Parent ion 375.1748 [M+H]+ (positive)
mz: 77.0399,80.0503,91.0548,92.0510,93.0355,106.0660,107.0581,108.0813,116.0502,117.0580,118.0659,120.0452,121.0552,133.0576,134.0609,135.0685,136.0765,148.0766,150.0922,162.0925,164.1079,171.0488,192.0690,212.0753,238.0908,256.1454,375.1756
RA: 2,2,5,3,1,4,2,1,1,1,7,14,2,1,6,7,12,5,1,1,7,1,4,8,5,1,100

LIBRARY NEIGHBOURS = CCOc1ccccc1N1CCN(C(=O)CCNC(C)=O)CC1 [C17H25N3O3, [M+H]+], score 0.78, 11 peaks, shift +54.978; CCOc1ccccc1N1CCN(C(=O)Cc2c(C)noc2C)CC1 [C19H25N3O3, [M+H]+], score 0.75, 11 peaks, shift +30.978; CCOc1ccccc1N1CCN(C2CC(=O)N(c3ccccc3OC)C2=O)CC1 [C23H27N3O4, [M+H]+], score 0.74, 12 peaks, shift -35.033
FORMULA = C18H20F2N6O
GROUPS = aniline nitrogen, benzene ring, piperazine
SMILES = CCOc1ccccc1N1CCN(c2ccc3nnc(C(F)F)n3n2)CC1
INSTRUMENT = Bruker timsTOF Pro 2
COLLISION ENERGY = stepped 20/40/60 eV
CCS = 187.8
